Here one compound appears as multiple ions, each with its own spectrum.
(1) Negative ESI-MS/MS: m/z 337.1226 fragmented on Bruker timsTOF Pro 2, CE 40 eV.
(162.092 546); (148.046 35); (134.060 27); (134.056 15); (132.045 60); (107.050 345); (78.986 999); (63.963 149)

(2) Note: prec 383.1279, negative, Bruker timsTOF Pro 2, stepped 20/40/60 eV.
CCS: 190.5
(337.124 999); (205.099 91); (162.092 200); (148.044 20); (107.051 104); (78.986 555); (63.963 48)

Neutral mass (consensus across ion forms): 338.1299 from 337.1226 as [M-H]-; 338.1297 from 383.1279 as [M+HCOO]-
Write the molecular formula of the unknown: C16H22N2O4S
Peak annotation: from the [M-H]- precursor, 162.092 C10H12NO-; 132.045 C8H6NO-; 107.050 C7H7O-; 78.986 CH3O2S-; 63.963 O2S-
SMILES: Cc1cccc2c1OCCC2NC(=O)N1CCC(S(C)(=O)=O)C1
